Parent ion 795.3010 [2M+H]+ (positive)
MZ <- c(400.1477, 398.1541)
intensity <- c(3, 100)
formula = C21H23N3O3S
instrument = Bruker timsTOF Pro 2
collision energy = 20 eV
ccs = 286.4
